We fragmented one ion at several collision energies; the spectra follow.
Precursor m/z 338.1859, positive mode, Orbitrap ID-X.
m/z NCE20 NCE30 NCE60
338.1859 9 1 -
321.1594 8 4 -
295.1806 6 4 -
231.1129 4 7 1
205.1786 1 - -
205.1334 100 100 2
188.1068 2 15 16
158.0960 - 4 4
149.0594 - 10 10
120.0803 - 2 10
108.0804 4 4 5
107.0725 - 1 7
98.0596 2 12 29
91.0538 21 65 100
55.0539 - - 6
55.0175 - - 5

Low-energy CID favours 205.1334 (C12H17N2O+), whereas high-energy CID favours 91.0538 (C7H7+).
{"adduct": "[M+H]+", "fragments": "205.1334 C12H17N2O+, 188.1068 C12H14NO+, 98.0596 C5H8NO+, 91.0538 C7H7+", "formula": "C20H23N3O2", "smiles": "Cc1ccc(N2CC(CNC(=O)NCc3ccccc3)CC2=O)cc1"}
